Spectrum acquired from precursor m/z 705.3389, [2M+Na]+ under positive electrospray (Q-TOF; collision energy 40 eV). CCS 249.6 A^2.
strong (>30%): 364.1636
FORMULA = C19H23N3O3
RDBE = 10
